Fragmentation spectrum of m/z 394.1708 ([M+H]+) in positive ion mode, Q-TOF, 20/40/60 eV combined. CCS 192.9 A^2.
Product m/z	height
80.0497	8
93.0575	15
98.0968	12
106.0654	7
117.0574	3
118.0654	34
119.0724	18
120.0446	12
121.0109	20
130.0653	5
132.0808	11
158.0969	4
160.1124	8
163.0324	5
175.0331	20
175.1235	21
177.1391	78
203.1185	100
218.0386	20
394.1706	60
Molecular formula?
C21H23N5OS
Note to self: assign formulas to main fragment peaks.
218.0386 C10H8N3OS+, 203.1185 C12H15N2O+, 177.1391 C11H17N2+, 175.1235 C11H15N2+, 175.0331 C9H7N2S+, 119.0724 C8H9N+, 118.0654 C8H8N+, 93.0575 C6H7N+
Give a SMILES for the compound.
O=C(NCc1nnc(-c2ccccc2)s1)N1CCCCCC1c1ccncc1
